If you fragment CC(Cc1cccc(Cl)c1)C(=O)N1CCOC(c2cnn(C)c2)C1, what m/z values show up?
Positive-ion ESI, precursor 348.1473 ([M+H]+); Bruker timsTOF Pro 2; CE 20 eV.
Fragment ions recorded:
# High (> 30 %)
83.061 [C4H7N2+],86.061 [C4H8NO+],168.114 [C8H14N3O+],348.148 [C18H23ClN3O2+]
# Mid (5–30 %)
125.016 [C7H6Cl+],153.047 [C9H10Cl+],225.069 [C12H14ClO2+],266.095 [C14H17ClNO2+]
# Low (≤ 5 %)
150.104
